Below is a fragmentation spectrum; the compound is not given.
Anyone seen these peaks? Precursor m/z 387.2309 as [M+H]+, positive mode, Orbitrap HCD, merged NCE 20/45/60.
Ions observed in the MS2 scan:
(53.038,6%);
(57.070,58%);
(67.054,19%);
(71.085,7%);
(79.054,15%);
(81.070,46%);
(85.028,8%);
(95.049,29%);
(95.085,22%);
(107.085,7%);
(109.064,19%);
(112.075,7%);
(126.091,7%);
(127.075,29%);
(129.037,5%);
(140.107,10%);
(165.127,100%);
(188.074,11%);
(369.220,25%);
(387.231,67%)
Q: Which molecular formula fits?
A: C19H34N2O4S
Q: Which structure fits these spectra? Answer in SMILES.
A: CC(C)(C)CCC1(O)CC(C(=O)N2CCOC3(CCS(=N)(=O)CC3)C2)C1
